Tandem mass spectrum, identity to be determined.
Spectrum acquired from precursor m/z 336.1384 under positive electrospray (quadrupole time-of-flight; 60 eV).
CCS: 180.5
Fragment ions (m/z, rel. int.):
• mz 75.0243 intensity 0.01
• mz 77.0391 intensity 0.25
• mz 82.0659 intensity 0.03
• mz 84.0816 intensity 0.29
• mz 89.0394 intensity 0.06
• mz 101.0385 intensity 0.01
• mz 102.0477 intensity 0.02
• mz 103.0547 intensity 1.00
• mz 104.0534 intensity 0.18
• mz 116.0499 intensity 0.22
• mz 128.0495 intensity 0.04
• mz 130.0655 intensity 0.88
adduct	[M+H]+
formula	C16H21N3O3S
name	N-{1-[3-(4-cyanophenyl)propanoyl]piperidin-4-yl}methanesulfonamide
smiles	CS(=O)(=O)NC1CCN(C(=O)CCc2ccc(C#N)cc2)CC1
